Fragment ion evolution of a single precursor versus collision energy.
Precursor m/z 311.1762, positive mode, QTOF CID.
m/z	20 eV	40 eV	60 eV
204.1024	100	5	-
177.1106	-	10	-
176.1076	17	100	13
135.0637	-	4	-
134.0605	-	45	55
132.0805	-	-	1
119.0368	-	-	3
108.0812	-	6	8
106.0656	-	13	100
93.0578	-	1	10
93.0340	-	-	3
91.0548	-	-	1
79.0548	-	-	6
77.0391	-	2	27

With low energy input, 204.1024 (C12H14NO2+) is the prominent product ion; with high energy input, 106.0656 (C7H8N+) is.
{"adduct": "[M+H]+", "fragments": "204.1024 C12H14NO2+, 176.1076 C11H14NO+, 134.0605 C8H8NO+, 106.0656 C7H8N+, 77.0391 C6H5+", "formula": "C19H22N2O2", "smiles": "CN(C(=O)CCCC(=O)N(C)c1ccccc1)c1ccccc1", "name": "N,N'-dimethyl-N,N'-diphenylpentanediamide"}
